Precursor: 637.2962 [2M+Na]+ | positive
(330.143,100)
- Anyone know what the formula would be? C15H21N3O4
- Annotate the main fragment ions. 330.143 C15H21N3NaO4+
- Which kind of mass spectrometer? Bruker timsTOF Pro 2
- CE: 60 eV
- Collision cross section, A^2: 259.1
